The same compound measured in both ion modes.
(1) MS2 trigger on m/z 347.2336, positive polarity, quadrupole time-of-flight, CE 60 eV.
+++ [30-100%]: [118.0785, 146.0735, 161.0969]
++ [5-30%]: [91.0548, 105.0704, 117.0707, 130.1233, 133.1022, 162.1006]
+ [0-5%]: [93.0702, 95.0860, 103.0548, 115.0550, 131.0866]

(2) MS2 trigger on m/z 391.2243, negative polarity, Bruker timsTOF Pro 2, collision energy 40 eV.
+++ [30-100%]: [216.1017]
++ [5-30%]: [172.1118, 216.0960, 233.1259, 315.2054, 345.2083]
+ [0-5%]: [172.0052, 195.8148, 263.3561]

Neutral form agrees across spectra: 346.2263 from 347.2336 as [M+H]+; 346.2261 from 391.2243 as [M+HCOO]-.
Q: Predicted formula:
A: C20H30N2O3
Q: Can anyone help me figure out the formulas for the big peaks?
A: from the [M+HCOO]- precursor, 315.2054 C19H27N2O2-; 216.1017 C13H14NO2-; 172.1118 C12H14N-
Q: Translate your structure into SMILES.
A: CCC1C(CO)CCN1C(=O)CNC(=O)c1ccc(C(C)(C)C)cc1
